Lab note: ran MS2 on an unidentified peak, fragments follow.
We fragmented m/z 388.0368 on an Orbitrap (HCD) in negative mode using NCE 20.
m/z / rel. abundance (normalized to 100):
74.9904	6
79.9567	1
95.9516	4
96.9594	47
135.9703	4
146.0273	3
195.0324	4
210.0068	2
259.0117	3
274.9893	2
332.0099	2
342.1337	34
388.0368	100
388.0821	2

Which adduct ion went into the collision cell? [M-H]-
Anyone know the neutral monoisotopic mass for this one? 389.0450
Give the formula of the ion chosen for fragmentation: C11H18NO10S2-
Which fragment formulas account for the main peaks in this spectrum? 195.0324 C6H11O5S-; 135.9703 C2H2NO4S-; 96.9594 HO4S-; 95.9516 O4S-; 74.9904 C2H3OS-
The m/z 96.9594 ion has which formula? HO4S-
Going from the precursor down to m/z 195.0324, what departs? C5H7NO5S
Motif-indicating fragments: 96.9594 = hydrogen sulfate
What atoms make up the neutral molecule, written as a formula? C11H19NO10S2
Ring/double-bond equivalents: 3
What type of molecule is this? Organic oxygen compounds / Organooxygen compounds
Anyone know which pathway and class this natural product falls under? Amino acids and Peptides; Amino acid glycosides; Glucosinolates
Which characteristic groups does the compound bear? alcohol; thioether
Which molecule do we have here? Progoitrin
Report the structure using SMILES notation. C=CC(O)CC(=NOS(=O)(=O)O)SC1OC(CO)C(O)C(O)C1O
